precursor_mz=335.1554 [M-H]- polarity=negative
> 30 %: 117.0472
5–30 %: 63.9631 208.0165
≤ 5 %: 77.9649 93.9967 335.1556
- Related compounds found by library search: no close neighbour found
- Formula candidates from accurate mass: C9H24N10S2 (0.0 ppm), C17H30Cl2O2 (+1.2 ppm), C16H24N4O2S (+2.0 ppm), C8H20F4N8O2 (-5.5 ppm), C18H22F2N2O2 (-6.7 ppm); 42 CHNOPSFCl formulas within 10 ppm
- Suggest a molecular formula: C16H24N4O2S
- Key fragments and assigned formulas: 117.0472 C7H5N2-, 93.9967 CH4NO2S-, 77.9649 NO2S-, 63.9631 O2S-
- Loss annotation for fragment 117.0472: C9H18N2O2S
- Identify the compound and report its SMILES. CCn1c(CNS(=O)(=O)N(C)C(C)C2CC2)nc2ccccc21
- Instrument: Bruker timsTOF Pro 2
- Energy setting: 40 eV
- Collision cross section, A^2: 182.4
